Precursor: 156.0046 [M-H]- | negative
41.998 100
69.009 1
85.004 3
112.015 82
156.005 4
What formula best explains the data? C4H3N3O4
Which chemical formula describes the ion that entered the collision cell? C4H2N3O4-
Do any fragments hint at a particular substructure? 41.998 = cyanate
Class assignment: Organoheterocyclic compounds > Triazines > Triazinones
What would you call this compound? Oxonic Acid
Structure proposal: O=C(O)c1nc(=O)[nH]c(=O)[nH]1
Instrument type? Orbitrap ID-X
CE: 20% (normalized)
